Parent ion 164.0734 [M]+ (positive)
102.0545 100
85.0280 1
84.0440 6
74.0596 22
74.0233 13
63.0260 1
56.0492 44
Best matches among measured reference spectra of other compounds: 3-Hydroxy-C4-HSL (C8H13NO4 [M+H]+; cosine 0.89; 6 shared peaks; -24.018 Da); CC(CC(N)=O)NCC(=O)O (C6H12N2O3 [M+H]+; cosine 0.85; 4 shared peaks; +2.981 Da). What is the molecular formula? C6H14NO2S+. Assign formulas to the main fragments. 102.0545 C4H8NO2+, 84.0440 C4H6NO+, 74.0596 C3H8NO+, 74.0233 C2H4NO2+, 56.0492 C3H6N+. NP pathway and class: Amino acids and Peptides > Small peptides > Aminoacids. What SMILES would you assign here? O=C(O)C(N)CC[S+](C)C. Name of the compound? S-Methyl-L-methionine. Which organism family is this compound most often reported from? Brassicaceae. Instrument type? Orbitrap ID-X. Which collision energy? 20% (normalized).
